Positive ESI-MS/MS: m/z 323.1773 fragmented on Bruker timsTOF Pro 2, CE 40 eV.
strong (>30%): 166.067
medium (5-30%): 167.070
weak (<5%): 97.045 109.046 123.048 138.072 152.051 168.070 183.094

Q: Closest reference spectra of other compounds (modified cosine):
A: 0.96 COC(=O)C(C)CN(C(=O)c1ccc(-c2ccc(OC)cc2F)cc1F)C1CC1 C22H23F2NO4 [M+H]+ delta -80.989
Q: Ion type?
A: [M+H]+
Q: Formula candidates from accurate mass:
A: C19H27ClO2 (+0.2 ppm), C14H24F2N2O4 (-1.2 ppm), C17H23FN2O3 (+2.3 ppm), C17H23F5 (-6.1 ppm), C14H27FN2O3S (-8.1 ppm); 29 CHNOPSFCl formulas within 10 ppm
Q: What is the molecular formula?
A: C17H23FN2O3
Q: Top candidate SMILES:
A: CN(C)c1ccc(C(=O)NC2(CC(=O)O)CCCCC2)c(F)c1
